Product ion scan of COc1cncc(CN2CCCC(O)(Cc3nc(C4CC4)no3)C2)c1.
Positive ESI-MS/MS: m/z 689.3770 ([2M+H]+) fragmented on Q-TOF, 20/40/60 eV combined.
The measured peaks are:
122.0623 48
124.0761 187
135.0919 36
217.1329 38
221.1279 50
345.1931 999
